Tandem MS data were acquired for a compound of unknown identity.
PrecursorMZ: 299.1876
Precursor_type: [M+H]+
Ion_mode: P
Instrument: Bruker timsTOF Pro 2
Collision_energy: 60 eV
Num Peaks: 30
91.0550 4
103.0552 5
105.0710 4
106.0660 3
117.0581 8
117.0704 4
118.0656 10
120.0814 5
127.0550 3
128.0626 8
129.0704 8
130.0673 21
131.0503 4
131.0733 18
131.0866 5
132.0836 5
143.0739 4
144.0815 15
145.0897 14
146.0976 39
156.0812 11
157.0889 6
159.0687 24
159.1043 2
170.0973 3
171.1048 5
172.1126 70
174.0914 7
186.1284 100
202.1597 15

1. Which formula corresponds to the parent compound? C17H22N4O
2. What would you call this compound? 1-(5-tert-butyl-2,3-dihydro-1H-indol-1-yl)-2-(1H-1,2,4-triazol-1-yl)propan-1-one
3. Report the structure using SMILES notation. C1Cc2cc(C(C)(C)C)ccc2N1C(=O)C(C)n1cncn1
